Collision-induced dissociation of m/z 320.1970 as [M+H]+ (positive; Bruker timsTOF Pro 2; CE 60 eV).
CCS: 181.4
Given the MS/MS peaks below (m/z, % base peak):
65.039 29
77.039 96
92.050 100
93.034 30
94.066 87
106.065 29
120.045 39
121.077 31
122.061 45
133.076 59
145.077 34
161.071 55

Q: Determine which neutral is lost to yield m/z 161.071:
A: C8H17NO2
Q: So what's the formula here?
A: C17H25N3O3
Q: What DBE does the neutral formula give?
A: 7
Q: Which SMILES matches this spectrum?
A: COCC1CN(C(=O)c2cnc(C)nc2C2CC2)CC(C)(C)O1
